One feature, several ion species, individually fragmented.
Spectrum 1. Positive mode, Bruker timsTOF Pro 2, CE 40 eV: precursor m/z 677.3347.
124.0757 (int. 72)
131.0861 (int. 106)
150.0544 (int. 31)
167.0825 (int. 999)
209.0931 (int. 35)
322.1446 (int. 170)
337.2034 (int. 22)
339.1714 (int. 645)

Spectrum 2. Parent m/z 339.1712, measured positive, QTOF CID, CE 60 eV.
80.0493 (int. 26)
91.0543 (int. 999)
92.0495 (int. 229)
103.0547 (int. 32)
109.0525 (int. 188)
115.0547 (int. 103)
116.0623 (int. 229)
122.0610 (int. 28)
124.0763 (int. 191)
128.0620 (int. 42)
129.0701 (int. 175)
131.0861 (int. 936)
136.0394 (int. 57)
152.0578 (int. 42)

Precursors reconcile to 338.1637 from 677.3347 as [2M+H]+; 338.1639 from 339.1712 as [M+H]+.
Which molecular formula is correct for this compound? C20H22N2O3. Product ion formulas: from the [2M+H]+ precursor, 339.1714 C20H23N2O3+; 322.1446 C20H20NO3+; 167.0825 C8H11N2O2+; 131.0861 C10H11+; 124.0757 C7H10NO+. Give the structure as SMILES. COc1ccc(C(N)=O)cc1NC(=O)CC1CCCc2ccccc21.
